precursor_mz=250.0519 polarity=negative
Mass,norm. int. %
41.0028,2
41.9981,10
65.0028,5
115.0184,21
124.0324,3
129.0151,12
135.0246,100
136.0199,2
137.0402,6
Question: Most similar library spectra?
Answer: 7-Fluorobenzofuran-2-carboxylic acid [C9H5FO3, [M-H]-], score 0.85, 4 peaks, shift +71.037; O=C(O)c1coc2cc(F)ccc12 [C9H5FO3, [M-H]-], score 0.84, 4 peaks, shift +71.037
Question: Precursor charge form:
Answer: [M-H]-
Question: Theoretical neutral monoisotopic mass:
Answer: 251.0594
Question: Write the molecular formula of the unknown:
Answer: C12H10FNO4
Question: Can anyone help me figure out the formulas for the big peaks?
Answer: 115.0184 C8H3O-, 41.9981 CNO-
Question: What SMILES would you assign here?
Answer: CC(NC(=O)c1cc2cc(F)ccc2o1)C(=O)O
Question: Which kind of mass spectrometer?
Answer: Orbitrap ID-X
Question: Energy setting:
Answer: NCE 60
